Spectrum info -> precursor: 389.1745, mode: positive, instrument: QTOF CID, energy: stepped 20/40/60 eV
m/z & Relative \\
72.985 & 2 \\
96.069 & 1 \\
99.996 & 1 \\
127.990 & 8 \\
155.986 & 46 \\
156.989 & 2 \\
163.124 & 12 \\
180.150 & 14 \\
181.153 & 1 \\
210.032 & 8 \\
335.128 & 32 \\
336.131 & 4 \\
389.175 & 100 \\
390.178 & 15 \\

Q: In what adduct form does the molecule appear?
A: [M+H]+
Q: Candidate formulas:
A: C20H25ClN4O2 (+1.6 ppm), C22H25FO5 (-3.6 ppm), C11H26F2N8OS2 (+8.5 ppm); 107 CHNOPSFCl formulas within 10 ppm
Q: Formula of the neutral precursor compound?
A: C20H25ClN4O2
Q: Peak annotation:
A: 335.128 C16H20ClN4O2+, 210.032 C10H9ClNO2+, 180.150 C10H18N3+, 155.986 C6H3ClNO2+, 127.990 C5H3ClNO+
Q: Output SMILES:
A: Cn1ccnc1CC1CCN(C(=O)c2cnc(OCC3CC3)c(Cl)c2)CC1
Q: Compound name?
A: 3-chloro-2-(cyclopropylmethoxy)-5-{4-[(1-methyl-1H-imidazol-2-yl)methyl]piperidine-1-carbonyl}pyridine
